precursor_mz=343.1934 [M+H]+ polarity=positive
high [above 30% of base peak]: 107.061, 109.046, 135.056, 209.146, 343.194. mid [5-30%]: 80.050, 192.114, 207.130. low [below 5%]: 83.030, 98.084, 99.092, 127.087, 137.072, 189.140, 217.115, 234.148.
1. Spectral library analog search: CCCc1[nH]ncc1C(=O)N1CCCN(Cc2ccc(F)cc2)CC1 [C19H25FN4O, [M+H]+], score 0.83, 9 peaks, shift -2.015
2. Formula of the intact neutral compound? C19H23FN4O
3. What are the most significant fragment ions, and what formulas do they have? 234.148 C12H18N4O+; 209.146 C12H18FN2+; 207.130 C12H16FN2+; 192.114 C10H14N3O+; 135.056 C7H7N2O+; 109.046 C7H6F+
4. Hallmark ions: 109.046 = fluorobenzyl
5. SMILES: O=C(c1c[nH]nc1C1CC1)N1CCCN(Cc2ccc(F)cc2)CC1
6. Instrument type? Bruker timsTOF Pro 2
7. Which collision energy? 20/40/60 eV combined
8. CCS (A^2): 180.1
